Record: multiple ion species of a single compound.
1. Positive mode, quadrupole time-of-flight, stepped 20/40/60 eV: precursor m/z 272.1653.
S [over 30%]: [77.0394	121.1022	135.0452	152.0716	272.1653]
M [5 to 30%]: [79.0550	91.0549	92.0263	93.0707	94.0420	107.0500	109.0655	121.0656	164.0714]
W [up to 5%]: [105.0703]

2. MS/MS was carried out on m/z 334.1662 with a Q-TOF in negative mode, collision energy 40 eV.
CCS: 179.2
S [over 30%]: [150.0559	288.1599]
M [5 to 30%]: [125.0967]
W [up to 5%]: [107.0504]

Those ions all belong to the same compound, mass 289.1686 from 272.1653 as [M+H-H2O]+, 289.1680 from 334.1662 as [M+HCOO]-.
Question: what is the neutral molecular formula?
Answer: C17H23NO3
Question: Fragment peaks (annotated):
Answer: from the [M+HCOO]- precursor, 288.1599 C17H22NO3-, 150.0559 C8H8NO2-, 125.0967 C8H13O-, 107.0504 C7H7O-
Question: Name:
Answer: N-(2-{2-hydroxybicyclo[2.2.1]heptan-2-yl}ethyl)-3-methoxybenzamide
Question: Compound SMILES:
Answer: COc1cccc(C(=O)NCCC2(O)CC3CCC2C3)c1
